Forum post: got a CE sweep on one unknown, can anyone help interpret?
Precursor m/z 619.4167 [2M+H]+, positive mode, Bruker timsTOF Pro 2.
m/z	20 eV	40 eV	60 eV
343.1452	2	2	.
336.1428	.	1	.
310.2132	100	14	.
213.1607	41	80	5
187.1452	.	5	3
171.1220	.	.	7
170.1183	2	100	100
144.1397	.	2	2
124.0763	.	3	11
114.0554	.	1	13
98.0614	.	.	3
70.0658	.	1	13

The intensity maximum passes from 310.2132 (C16H28N3O3+) at low energy to 170.1183 (C9H16NO2+) at high energy.
Question: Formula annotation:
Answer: C16H27N3O3
Question: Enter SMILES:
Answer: Cc1noc(C)c1C(C)NC(=O)N1CCC(OCC(C)C)C1
Question: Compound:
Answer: N-[1-(3,5-dimethyl-1,2-oxazol-4-yl)ethyl]-3-(2-methylpropoxy)pyrrolidine-1-carboxamide
